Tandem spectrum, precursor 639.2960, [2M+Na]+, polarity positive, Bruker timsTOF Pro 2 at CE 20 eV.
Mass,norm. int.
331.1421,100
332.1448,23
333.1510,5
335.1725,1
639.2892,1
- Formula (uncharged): C19H20N2O2
